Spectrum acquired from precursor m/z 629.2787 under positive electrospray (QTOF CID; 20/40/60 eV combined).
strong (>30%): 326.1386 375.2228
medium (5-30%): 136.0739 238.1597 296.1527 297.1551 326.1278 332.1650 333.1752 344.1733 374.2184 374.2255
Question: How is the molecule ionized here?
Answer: [2M+Na]+
Question: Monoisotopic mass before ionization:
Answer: 303.1444
Question: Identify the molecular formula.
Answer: C13H17N7O2
Question: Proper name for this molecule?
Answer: 1,3-dimethyl-7-[(1-propyl-1H-1,2,4-triazol-5-yl)methyl]-2,3,6,7-tetrahydro-1H-purine-2,6-dione
Question: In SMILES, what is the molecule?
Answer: CCCn1ncnc1Cn1cnc2c1c(=O)n(C)c(=O)n2C
